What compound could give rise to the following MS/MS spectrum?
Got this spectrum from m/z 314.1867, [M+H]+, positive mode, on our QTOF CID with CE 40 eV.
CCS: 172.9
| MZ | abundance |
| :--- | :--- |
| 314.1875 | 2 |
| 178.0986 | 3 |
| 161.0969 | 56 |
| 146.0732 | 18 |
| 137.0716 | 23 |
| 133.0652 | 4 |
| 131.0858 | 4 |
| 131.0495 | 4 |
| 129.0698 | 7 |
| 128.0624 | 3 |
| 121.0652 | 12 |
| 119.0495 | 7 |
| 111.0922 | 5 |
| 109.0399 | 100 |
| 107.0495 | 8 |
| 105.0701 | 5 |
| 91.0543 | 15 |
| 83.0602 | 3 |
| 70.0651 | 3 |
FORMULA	C18H23N3O2
SMILES	CCn1nc(C)cc1C(=O)N1CCCC1c1ccc(OC)cc1
